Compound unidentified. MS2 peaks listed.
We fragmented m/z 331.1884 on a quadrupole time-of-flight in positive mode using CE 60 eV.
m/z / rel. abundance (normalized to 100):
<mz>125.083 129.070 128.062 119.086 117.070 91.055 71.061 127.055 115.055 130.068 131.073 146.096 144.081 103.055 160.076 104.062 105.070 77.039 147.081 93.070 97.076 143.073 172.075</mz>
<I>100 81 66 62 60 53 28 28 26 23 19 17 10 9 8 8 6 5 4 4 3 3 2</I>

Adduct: [M+H]+
Precursor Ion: C16H23N6O2+
Fragments: 129.070 C10H9+, 128.062 C10H8+, 125.083 C5H9N4+
Diagnostic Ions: 91.055 = benzyl/tropylium
Formula: C16H22N6O2
Smiles: CN(C)c1nnc(CNC(=O)N2CCc3ccccc3C2CO)[nH]1
